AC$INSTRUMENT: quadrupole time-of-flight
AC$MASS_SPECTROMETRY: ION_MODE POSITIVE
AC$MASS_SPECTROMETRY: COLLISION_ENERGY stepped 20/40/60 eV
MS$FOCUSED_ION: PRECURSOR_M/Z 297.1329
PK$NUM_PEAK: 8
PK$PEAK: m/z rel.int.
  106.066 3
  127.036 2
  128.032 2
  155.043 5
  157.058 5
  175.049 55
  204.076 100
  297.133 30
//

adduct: [M+H]+
neutral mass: 296.1249
precursor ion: C14H16F3N4+
formula: C14H15F3N4
rdbe: 8
groups: tertiary amine; pyridine; pyrazole; trifluoromethyl
smiles: C(CN1CCc2[nH]nc(C(F)(F)F)c2C1)c1ccccn1
name: 2-{2-[3-(trifluoromethyl)-1H,4H,5H,6H,7H-pyrazolo[4,3-c]pyridin-5-yl]ethyl}pyridine
